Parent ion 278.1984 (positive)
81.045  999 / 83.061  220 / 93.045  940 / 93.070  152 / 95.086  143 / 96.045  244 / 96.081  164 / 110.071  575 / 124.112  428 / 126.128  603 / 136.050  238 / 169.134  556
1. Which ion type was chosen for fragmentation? [M+H]+
2. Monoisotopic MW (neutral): 277.1903
3. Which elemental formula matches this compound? C14H23N5O
4. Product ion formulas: 169.134 C9H17N2O+, 136.050 C6H6N3O+, 126.128 C8H16N+, 124.112 C8H14N+, 110.071 C5H8N3+, 96.045 C5H6NO+, 93.045 C5H5N2+, 81.045 C4H5N2+
5. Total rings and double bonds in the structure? 6
6. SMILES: CN1CCCCC(CNC(=O)NCc2ncccn2)C1
7. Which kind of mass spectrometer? Bruker timsTOF Pro 2
8. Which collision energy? 60 eV
